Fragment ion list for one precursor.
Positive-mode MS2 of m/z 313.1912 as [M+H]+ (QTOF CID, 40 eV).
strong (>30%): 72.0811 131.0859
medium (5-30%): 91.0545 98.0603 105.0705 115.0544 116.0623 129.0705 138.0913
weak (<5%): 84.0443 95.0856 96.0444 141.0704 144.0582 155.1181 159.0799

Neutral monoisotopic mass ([M+H]+): 313.1912 - 1.0073 = 312.1839 Da
Exam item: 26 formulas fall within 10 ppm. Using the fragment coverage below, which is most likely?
C19H24N2O2 +0.5 ppm, 100%
C12H24N8S -1.7 ppm, 92%
C16H25FN2O3 -3.2 ppm, 90%
C12H21FN8O +5.4 ppm, 98%
C15H20N8 +9.1 ppm, 92%
Fragments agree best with C19H24N2O2, which has 9 rings plus double bonds and a +0.5 ppm error.
Key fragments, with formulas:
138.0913 C8H12NO+, loss of C11H13NO
131.0859 C10H11+, loss of C9H14N2O2
129.0705 C10H9+, loss of C9H16N2O2
116.0623 C9H8+, loss of C10H17N2O2
98.0603 C5H8NO+, loss of C14H17NO
91.0545 C7H7+, loss of C12H18N2O2; benzyl/tropylium
72.0811 C4H10N+, loss of C15H15NO2
Here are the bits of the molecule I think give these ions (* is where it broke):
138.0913 *CC1CC(=O)N(C2CC2)C1
131.0859 *CC=Cc1ccc(C)cc1
129.0705 *CC=Cc1ccc(C)cc1
116.0623 *C=Cc1ccc(C)cc1
Our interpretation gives N-[(1-cyclopropyl-5-oxopyrrolidin-3-yl)methyl]-4-(4-methylphenyl)but-3-enamide (C19H24N2O2): Cc1ccc(C=CCC(=O)NCC2CC(=O)N(C3CC3)C2)cc1
